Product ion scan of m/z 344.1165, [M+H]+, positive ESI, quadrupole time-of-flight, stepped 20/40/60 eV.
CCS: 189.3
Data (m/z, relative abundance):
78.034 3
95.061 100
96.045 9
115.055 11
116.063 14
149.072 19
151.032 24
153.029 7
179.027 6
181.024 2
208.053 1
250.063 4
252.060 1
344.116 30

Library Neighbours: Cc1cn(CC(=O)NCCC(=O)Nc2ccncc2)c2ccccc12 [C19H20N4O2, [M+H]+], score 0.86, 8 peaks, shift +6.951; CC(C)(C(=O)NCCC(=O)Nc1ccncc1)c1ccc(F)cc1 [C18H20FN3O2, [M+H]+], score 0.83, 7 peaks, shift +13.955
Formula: C18H18ClN3O2
Fragments: 151.032 C9H8Cl+, 149.072 C8H9N2O+, 116.063 C9H8+, 115.055 C9H7+, 95.061 C5H7N2+
Smiles: O=C(CCNC(=O)C1(c2ccc(Cl)cc2)CC1)Nc1ccncc1
